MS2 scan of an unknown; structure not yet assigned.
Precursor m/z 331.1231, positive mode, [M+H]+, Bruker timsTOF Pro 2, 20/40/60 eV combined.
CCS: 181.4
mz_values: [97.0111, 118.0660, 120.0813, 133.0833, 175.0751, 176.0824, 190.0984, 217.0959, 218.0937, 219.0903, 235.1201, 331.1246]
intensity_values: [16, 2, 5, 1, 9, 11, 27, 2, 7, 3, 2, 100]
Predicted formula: C16H18N4O2S. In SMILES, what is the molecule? Cc1nc2c(c(C)c1CC(=O)NCc1cccs1)c(=O)[nH]n2C.
